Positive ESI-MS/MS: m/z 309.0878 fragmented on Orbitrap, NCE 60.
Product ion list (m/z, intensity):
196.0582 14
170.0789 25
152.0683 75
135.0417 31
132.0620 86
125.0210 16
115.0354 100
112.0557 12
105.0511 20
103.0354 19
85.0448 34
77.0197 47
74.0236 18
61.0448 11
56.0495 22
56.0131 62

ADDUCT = [M+H]+
FORMULA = C12H15F3N2O2S
SMILES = Cc1cscc1NC(=O)N1CCC(O)(C(F)(F)F)CC1
